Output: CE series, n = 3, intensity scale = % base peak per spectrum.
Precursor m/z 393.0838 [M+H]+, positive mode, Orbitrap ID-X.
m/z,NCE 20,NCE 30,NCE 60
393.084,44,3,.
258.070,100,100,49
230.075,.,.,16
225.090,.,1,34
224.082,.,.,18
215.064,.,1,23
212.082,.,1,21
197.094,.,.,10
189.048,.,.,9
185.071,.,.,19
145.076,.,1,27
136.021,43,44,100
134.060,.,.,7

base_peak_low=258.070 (C13H12N3OS+); base_peak_high=136.021 (C7H6NS+)
Question: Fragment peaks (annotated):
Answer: 258.070 C13H12N3OS+, 230.075 C12H12N3S+, 225.090 C13H11N3O+, 224.082 C13H10N3O+, 215.064 C12H11N2S+, 212.082 C12H10N3O+, 136.021 C7H6NS+
Question: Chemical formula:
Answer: C20H16N4OS2
Question: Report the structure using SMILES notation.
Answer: Cc1ccccc1-n1nc2c(c1NC(=O)c1nc3ccccc3s1)CSC2
